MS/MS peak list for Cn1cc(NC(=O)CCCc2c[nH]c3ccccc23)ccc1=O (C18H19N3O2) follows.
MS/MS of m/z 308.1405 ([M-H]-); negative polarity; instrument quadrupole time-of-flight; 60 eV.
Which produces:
156.082: 9 [C11H10N-]
142.067: 6 [C10H8N-]
135.020: 30 [C6H3N2O2-]
130.066: 3 [C9H8N-]
128.051: 5 [C9H6N-]
123.057: 12 [C6H7N2O-]
116.051: 28 [C8H6N-]
108.033: 100 [C5H4N2O-]
107.025: 2 [C5H3N2O-]
Ion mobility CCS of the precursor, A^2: 170.7
